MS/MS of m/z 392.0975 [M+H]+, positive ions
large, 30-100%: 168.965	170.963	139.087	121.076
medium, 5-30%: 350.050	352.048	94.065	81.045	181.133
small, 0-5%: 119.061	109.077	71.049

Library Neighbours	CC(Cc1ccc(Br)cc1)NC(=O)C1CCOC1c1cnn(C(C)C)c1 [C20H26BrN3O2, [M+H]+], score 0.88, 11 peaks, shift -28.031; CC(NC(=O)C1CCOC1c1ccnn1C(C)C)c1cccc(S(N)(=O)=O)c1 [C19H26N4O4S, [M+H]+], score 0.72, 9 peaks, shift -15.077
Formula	C18H22BrN3O2
Smiles	CC(C)n1cc(C2OCCC2C(=O)NCc2ccc(Br)cc2)cn1
Instrument	Bruker timsTOF Pro 2
Collision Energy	40 eV
Ccs	184.8
